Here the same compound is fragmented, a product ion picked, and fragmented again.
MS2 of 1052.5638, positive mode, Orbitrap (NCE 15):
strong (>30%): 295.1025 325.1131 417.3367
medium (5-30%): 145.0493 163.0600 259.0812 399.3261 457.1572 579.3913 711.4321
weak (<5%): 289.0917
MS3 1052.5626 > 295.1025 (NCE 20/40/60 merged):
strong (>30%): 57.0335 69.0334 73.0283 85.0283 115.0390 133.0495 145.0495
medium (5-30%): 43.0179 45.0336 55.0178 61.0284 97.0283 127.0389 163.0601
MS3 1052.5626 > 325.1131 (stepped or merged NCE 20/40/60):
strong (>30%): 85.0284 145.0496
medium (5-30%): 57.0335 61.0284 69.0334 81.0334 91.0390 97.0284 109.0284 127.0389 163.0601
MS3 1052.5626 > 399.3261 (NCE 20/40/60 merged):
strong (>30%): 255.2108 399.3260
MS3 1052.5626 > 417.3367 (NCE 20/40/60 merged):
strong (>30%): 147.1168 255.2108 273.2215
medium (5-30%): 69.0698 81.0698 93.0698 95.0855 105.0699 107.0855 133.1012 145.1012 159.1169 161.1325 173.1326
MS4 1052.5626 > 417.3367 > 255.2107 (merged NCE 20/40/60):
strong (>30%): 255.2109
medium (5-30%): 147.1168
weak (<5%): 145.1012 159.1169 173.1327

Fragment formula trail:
C50H86NO22+ -(C23H43NO20)-> C27H43O2+
C50H86NO22+ -(C23H41NO19)-> C27H45O3+ -(C8H18O3)-> C19H27+
1. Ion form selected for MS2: [M+NH4]+
2. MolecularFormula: C50H82O22
3. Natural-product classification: Terpenoids / Steroids
4. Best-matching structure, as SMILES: CC1CCC2(OC1)OC1CC3C4CCC5CC(OC6OC(CO)C(OC7OC(COC8OCC(O)C(O)C8O)C(OC8OC(CO)C(O)C(O)C8O)C(O)C7O)C(O)C6O)CCC5(C)C4CCC3(C)C1C2C
